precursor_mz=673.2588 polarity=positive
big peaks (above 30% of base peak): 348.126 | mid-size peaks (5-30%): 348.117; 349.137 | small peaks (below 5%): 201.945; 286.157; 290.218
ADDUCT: [2M+Na]+
NEUTRAL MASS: 325.1348
FORMULA: C16H23NO4S
INSTRUMENT: Bruker timsTOF Pro 2
COLLISION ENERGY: 60 eV
CCS: 265.8
